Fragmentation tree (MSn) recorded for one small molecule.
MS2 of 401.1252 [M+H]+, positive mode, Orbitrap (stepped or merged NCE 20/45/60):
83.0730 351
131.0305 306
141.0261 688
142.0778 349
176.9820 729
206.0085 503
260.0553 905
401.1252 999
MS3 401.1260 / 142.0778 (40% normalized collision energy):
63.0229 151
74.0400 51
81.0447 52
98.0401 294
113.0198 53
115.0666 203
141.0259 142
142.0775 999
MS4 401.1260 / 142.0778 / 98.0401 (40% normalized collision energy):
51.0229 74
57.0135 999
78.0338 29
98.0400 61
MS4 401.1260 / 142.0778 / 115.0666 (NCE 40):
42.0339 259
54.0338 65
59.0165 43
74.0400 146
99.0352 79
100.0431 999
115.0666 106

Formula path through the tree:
C17H20F3N4O2S+, minus C11H11F2NO2S gives C6H9FN3+, minus CH4N2 gives C5H5FN+
C17H20F3N4O2S+, minus C11H11F2NO2S gives C6H9FN3+, minus CHN gives C5H8FN2+
Determine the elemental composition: C17H19F3N4O2S. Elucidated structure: Cc1ncnc(N(C)C2CCCN(S(=O)(=O)c3cc(F)cc(F)c3)C2)c1F.
